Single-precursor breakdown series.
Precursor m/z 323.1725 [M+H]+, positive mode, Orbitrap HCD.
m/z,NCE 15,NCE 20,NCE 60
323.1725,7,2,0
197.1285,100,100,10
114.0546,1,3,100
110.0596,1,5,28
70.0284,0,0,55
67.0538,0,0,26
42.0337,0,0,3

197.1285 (C10H17N2O2+) rules the low-energy spectrum, and 114.0546 (C5H8NO2+) rules the high-energy one.
Fragments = 197.1285 C10H17N2O2+; 114.0546 C5H8NO2+; 110.0596 C6H8NO+; 70.0284 C3H4NO+; 67.0538 C5H7+
Formula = C15H22N4O4
Smiles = COc1cncc(OC2CCCN(C(=O)N3CCOCC3)C2)n1
